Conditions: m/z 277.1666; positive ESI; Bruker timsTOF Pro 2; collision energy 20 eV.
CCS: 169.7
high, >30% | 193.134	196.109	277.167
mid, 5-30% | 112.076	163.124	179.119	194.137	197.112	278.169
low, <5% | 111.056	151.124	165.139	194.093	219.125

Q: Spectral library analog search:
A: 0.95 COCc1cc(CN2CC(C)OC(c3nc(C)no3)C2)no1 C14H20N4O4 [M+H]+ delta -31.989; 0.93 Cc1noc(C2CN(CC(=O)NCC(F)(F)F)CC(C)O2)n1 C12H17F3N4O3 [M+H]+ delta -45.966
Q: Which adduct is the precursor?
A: [M+H]+
Q: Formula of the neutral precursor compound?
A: C14H20N4O2
Q: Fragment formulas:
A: 196.109 C9H14N3O2+; 194.093 C9H12N3O2+; 193.134 C11H17N2O+; 179.119 C10H15N2O+; 163.124 C10H15N2+; 112.076 C6H10NO+
Q: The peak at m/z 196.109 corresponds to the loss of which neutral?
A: C5H7N
Q: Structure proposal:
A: Cc1nnc(C2CN(CC3(C#N)CCC3)CC(C)O2)o1
